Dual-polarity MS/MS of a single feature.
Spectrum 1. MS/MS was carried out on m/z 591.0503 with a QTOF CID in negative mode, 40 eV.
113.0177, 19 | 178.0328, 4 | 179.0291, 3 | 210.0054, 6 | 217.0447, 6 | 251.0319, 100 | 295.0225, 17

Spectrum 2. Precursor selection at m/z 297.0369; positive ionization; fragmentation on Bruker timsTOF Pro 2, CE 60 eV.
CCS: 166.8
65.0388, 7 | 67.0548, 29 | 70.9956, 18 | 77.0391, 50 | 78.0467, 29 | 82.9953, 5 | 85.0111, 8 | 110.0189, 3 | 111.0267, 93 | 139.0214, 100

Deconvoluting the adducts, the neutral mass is 296.0288 from 591.0503 as [2M-H]-, 296.0296 from 297.0369 as [M+H]+.
1. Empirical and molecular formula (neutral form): C12H12N2O3S2
2. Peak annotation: from the [2M-H]- precursor, 251.0319 C11H11N2OS2-, 113.0177 C4H5N2S-
3. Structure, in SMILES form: Cc1cc(C(=O)NCc2nc(C(=O)O)cs2)c(C)s1
